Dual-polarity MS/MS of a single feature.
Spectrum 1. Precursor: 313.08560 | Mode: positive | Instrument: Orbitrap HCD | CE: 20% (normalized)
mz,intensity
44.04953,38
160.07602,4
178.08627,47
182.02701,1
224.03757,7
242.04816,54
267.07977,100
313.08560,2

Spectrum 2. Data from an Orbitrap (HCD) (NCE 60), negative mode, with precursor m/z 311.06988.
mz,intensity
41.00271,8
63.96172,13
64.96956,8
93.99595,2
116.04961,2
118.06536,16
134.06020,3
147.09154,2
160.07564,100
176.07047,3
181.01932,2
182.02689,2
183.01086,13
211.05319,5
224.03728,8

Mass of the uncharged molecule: 312.0783 from 313.08560 as [M+H]+, 312.0772 from 311.06988 as [M-H]-.
Formula: C13H16N2O5S
Fragments: from the [M-H]- precursor, 160.07564 C10H10NO-; 118.06536 C8H8N-; 64.96956 HO2S-; 63.96172 O2S-; 41.00271 C2HO-
Smiles: CC(=O)N1CCc2ccc(S(=O)(=O)N(C)CC(=O)O)cc21
